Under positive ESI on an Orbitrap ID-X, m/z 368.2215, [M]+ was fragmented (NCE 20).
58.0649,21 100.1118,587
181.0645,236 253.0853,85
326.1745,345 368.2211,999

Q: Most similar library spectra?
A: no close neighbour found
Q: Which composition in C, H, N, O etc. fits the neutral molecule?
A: C23H30NO3+
Q: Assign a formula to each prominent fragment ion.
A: 326.1745 C20H24NO3+; 253.0853 C16H13O3+; 181.0645 C13H9O+; 100.1118 C6H14N+
Q: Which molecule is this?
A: propantheline
Q: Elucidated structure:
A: O(CC[N+](C)(C(C)C)C(C)C)C(=O)C1c2ccccc2Oc2ccccc21
